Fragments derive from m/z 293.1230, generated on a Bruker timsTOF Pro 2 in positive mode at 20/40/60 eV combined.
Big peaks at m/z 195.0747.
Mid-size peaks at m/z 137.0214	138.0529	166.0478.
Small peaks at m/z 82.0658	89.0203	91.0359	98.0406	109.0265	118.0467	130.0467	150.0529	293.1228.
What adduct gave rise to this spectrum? [M+H]+
Main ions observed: 195.0747 C7H10F3N2O+; 166.0478 C6H7F3NO+; 150.0529 C6H7F3N+; 138.0529 C5H7F3N+; 137.0214 C5H4F3O+; 109.0265 C4H4F3+
Formula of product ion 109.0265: C4H4F3+
Which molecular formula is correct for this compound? C11H15F3N4O2
Which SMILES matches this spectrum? CCc1nc(CN2CC(C(N)=O)C(C(F)(F)F)C2)no1
